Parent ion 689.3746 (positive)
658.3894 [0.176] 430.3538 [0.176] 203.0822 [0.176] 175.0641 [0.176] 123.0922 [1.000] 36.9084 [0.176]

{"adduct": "[2M+H]+", "formula": "C18H24N4O3", "precursor_ion": "C36H49N8O6+", "fragments": "203.0822 C11H11N2O2+, 123.0922 C7H11N2+", "rdbe": "9", "smiles": "C(C)(NC(=O)N1CCOC(c2cnn(CC)c2)C1)c1cccc(O)c1", "instrument": "Bruker timsTOF Pro 2", "collision_energy": "60 eV", "ccs": "246.9"}
